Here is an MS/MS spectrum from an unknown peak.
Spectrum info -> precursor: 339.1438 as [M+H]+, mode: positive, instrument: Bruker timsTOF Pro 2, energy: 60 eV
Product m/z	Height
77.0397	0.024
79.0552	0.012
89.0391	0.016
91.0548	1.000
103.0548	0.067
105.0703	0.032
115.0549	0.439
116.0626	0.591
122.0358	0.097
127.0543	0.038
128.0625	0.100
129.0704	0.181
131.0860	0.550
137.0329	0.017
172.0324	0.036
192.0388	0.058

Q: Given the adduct [M+H]+, what is the neutral mass? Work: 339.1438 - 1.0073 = 338.1365 Da.
Elemental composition C16H17F3N4O (+3.2 ppm, RDBE 9), picked from 55 formulas within 10 ppm.
With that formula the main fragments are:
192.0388 C6H5F3N3O+, loss of C10H13N
131.0860 C10H11+, loss of C6H7F3N4O
129.0704 C10H9+, loss of C6H9F3N4O
127.0543 C10H7+, loss of C6H11F3N4O
122.0358 C5H4N3O+, loss of C11H14F3N
103.0548 C8H7+, loss of C8H11F3N4O
91.0548 C7H7+, loss of C9H11F3N4O; benzyl/tropylium
Substructure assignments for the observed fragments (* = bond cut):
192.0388 *C(=O)Nc1cnn(CC(F)(F)F)c1
131.0860 *Cc1ccc(C2CC2)cc1
129.0704 *Cc1ccc(C2CC2)cc1
122.0358 *Cn1cc(NC(*)=O)cn1
What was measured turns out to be O=C(NCc1ccc(C2CC2)cc1)Nc1cnn(CC(F)(F)F)c1, i.e. C16H17F3N4O.
